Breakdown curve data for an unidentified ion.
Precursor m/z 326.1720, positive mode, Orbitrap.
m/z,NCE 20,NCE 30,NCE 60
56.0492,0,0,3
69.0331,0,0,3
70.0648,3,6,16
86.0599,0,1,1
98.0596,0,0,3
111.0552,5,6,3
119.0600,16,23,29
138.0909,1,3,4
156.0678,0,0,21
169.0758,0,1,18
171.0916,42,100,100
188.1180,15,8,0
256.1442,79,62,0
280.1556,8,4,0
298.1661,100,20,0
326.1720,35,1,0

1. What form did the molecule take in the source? [M+H]+
2. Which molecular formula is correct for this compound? C16H19N7O
3. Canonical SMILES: O=C(CCCn1cnnn1)N1CCCC1c1nc2ccccc2[nH]1
